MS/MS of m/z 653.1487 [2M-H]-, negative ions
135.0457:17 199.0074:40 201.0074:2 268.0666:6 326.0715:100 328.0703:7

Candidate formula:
C14H17NO6S
Major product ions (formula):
326.0715 C14H16NO6S-, 199.0074 C8H7O4S-, 135.0457 C8H7O2-
Which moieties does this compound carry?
carboxylic acid, sulfonamide, benzene ring
Report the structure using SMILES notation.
S(=O)(=O)(c1cccc2c1OCCO2)N(CC(=O)O)C1CCC1
Instrument:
Bruker timsTOF Pro 2
Energy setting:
20/40/60 eV combined
CCS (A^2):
233.9
